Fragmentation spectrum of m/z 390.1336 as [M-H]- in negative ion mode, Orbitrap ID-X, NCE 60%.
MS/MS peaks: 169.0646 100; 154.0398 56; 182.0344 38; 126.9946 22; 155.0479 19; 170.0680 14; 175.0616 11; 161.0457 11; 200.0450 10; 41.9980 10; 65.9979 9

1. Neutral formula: C18H22ClN5O3
2. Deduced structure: CC(=O)Nc1c(C(=O)N2CCN(CCO)CC2)cnn1-c1ccccc1Cl
